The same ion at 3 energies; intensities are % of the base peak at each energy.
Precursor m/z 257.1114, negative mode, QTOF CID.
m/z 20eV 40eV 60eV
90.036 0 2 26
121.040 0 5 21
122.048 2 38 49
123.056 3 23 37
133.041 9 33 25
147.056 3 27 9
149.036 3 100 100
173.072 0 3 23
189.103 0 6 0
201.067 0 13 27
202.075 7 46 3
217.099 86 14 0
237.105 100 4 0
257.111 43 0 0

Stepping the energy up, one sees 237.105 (C12H14FN2O2-) lose its lead to 149.036 (C7H5N2O2-).
Question: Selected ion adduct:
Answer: [M-H]-
Question: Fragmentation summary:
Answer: 237.105 C12H14FN2O2-; 217.099 C12H13N2O2-; 202.075 C11H10N2O2-; 201.067 C11H9N2O2-; 173.072 C10H9N2O-; 149.036 C7H5N2O2-; 147.056 C8H7N2O-; 133.041 C7H5N2O-
Question: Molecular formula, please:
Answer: C12H16F2N2O2
Question: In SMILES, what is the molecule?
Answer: Cc1ccc(NC(=O)C(C)(C)CC(F)F)c(O)n1
Question: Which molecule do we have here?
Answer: 4,4-difluoro-N-(2-hydroxy-6-methylpyridin-3-yl)-2,2-dimethylbutanamide
